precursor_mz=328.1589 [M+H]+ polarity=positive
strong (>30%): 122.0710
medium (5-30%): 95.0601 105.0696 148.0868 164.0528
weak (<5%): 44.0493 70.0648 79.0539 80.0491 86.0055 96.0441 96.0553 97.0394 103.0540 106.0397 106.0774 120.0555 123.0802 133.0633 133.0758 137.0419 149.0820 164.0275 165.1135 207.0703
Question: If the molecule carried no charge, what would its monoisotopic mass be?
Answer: 327.1518
Question: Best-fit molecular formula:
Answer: C17H21N5S
Question: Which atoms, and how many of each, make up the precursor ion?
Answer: C17H22N5S+
Question: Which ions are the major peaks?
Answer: 164.0528 C9H10NS+, 148.0868 C8H10N3+, 122.0710 C6H8N3+
Question: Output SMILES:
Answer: Cc1cc(C)cc(NC(=S)N2CCN(c3ncccn3)CC2)c1
Question: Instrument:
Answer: Orbitrap ID-X
Question: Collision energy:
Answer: NCE 60
